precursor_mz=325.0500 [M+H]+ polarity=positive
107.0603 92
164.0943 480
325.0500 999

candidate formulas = C10H13FN2O7S (-0.1 ppm), C7H18Cl2N4O4S (+0.4 ppm), C9H19F2O4PS2 (-1.0 ppm), C12H2F2N10 (-1.5 ppm), C15H14Cl2N2O2 (-1.6 ppm); 52 CHNOPSFCl formulas within 5 ppm
formula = C15H14Cl2N2O2
fragments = 164.0943 C9H12N2O+, 107.0603 C6H7N2+
smiles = CC(Oc1ccc(Cl)cc1Cl)C(=O)NCc1ccncc1
instrument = Orbitrap ID-X
collision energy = NCE 20
